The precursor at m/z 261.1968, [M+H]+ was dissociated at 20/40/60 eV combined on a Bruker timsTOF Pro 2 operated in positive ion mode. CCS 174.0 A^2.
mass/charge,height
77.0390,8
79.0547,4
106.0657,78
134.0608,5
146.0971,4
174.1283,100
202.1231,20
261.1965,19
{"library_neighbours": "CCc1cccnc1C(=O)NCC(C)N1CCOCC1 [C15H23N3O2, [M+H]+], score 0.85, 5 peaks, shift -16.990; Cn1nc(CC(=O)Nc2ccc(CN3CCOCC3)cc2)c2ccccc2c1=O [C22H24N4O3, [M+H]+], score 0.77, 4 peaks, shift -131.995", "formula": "C16H24N2O", "precursor_ion": "C16H25N2O+", "smiles": "CC(C)NC(=O)Cc1ccc(NCC2CCC2)cc1", "name": "2-{4-[(cyclobutylmethyl)amino]phenyl}-N-(propan-2-yl)acetamide"}
